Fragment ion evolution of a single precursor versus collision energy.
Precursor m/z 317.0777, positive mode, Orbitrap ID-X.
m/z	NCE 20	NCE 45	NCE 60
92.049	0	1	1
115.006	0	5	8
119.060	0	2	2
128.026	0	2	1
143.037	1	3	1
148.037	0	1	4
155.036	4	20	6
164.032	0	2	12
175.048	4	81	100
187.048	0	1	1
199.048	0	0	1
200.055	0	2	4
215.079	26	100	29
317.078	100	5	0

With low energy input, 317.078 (C13H13ClF3N4+) is the prominent product ion; with high energy input, 175.048 (C7H6F3N2+) is.
{"adduct": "[M+H]+", "formula": "C13H12ClF3N4", "smiles": "c1(C(F)(F)F)ccc(N2CC(Cn3cc(Cl)cn3)C2)nc1"}
